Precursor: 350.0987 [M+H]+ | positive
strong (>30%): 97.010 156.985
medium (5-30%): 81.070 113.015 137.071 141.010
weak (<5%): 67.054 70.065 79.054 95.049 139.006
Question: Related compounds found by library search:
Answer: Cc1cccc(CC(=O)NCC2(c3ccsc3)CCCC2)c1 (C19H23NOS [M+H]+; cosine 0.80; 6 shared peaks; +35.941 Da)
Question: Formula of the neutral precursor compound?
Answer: C18H20ClNO2S
Question: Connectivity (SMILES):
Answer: O=C(COc1ccc(Cl)cc1)NCC1(c2ccsc2)CCCC1
Question: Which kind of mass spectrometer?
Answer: Orbitrap ID-X
Question: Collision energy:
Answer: NCE 60
